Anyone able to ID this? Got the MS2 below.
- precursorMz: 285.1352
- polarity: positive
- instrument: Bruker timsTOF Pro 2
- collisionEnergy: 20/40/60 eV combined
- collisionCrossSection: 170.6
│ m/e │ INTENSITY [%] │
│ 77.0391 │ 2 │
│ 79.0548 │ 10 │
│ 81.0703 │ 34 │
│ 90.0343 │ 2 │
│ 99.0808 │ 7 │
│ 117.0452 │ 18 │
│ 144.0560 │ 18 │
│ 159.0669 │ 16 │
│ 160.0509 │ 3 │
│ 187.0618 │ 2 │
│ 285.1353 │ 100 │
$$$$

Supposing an [M+H]+ ion, M works out to 285.1352 - 1.0073 = 284.1279 Da.
Formula: C15H16N4O2, +2.1 ppm, RDBE 10 (one of 25 candidates at 10 ppm).
Working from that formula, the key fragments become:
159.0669 C8H7N4+, loss of C7H10O2
117.0452 C7H5N2+, loss of C8H12N2O2
99.0808 C6H11O+, loss of C9H6N4O
81.0703 C6H9+, loss of C9H8N4O2
79.0548 C6H7+, loss of C9H10N4O2
Matched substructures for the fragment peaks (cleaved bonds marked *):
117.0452 *c1nccc2[nH]ccc12
99.0808 *C1CCC(C)(C)O1
Taken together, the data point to 5-(5,5-dimethyloxolan-2-yl)-3-{1H-pyrrolo[3,2-c]pyridin-4-yl}-1,2,4-oxadiazole (C15H16N4O2; CC1(C)CCC(c2nc(-c3nccc4[nH]ccc34)no2)O1).
